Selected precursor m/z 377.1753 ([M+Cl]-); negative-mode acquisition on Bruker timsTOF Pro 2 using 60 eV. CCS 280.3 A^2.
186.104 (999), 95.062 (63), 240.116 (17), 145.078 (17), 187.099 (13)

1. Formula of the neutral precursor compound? C19H26N4O2
2. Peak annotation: 186.104 C11H12N3-, 95.062 C5H7N2-
3. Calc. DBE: 9
4. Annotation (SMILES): c1c(C)nn(-c2cccc(NC(=O)CCNC(=O)C(C)(C)C)c2)c1C
